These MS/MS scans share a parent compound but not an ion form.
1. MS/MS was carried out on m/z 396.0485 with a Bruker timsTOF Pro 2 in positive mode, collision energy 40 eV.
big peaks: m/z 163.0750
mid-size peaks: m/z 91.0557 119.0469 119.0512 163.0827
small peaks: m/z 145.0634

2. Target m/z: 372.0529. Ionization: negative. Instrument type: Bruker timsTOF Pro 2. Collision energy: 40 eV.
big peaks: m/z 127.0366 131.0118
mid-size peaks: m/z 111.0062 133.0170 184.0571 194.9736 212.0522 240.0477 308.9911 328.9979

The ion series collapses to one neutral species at 373.0593 from 396.0485 as [M+Na]+, 373.0602 from 372.0529 as [M-H]-.
Formula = C16H14F3NO4S
Fragments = from the [M-H]- precursor, 328.9979 C13H6F3NO4S-, 308.9911 C13H5F2NO4S-, 194.9736 C6H2F3O2S-, 131.0118 C6H2F3-
Smiles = CC(NS(=O)(=O)c1ccc(F)c(F)c1F)c1ccc2c(c1)OCCO2
